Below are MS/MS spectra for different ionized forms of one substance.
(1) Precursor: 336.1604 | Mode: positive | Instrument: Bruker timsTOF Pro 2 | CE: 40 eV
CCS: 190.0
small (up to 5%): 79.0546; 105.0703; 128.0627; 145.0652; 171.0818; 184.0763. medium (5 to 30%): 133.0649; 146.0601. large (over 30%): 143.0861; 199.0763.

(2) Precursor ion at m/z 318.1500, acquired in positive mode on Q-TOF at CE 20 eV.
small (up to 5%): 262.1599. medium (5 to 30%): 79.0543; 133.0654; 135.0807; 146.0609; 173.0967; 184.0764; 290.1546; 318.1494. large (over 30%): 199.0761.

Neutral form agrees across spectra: 335.1531 from 336.1604 as [M+H]+; 335.1533 from 318.1500 as [M+H-H2O]+.
formula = C21H21NO3
fragments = from the [M+H]+ precursor, 199.0763 C13H11O2+; 146.0601 C9H8NO+; 143.0861 C11H11+; 133.0649 C9H9O+; 79.0546 C6H7+
smiles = CCc1ccc(-c2ccc(C(=O)Nc3cc(CO)ccc3C)o2)cc1
